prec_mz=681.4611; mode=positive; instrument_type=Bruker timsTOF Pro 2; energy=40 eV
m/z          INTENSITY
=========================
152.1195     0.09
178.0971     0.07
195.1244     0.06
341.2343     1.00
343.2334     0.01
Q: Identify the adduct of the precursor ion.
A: [2M+H]+
Q: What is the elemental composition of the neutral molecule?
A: C20H28N4O
Q: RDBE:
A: 9
Q: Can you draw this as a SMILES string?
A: Cc1ccc(C(C)(C)CNC(=O)N2CCC(c3cnn(C)c3)C2)cc1
Q: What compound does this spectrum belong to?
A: 3-(1-methyl-1H-pyrazol-4-yl)-N-[2-methyl-2-(4-methylphenyl)propyl]pyrrolidine-1-carboxamide
